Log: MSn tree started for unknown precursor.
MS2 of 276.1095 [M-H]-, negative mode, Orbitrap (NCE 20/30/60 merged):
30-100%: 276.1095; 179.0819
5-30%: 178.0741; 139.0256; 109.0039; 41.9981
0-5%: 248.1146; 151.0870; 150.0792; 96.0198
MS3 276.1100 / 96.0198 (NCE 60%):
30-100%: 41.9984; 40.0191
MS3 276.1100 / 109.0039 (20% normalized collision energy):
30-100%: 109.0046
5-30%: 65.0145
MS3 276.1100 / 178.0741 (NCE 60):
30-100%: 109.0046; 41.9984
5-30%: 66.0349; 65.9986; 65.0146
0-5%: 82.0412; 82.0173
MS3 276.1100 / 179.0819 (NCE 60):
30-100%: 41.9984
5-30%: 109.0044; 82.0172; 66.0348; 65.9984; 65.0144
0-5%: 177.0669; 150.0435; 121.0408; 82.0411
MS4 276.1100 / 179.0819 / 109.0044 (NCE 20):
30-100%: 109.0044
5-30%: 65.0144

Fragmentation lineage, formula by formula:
C12H14N5O3-, minus C9H12N2O2 gives C3H2N3O-
C12H14N5O3-, minus C8H13N3O gives C4HN2O2-
C12H14N5O3-, minus C5H6O2 gives C7H8N5O-
C12H14N5O3-, minus C3H3N3O gives C9H11N2O2-, minus C5H10 gives C4HN2O2-
{"formula": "C12H15N5O3", "smiles": "O=C(NCc1nc(=O)[nH][nH]1)c1coc(C2CCCC2)n1"}
